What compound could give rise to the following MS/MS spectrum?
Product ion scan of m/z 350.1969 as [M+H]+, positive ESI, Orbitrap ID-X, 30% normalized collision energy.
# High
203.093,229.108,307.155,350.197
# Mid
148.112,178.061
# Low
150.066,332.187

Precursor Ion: C20H24N5O+
Formula: C20H23N5O
Groups: amide, aniline nitrogen, benzene ring, piperazine, pyrazole, pyrimidine
Name: 1-(2,5-DIMETHYLPHENYL)-4-{7-METHYLPYRAZOLO[1,5-A]PYRIMIDINE-5-CARBONYL}PIPERAZINE
Smiles: n12nccc1nc(C(=O)N1CCN(c3cc(C)ccc3C)CC1)cc2C
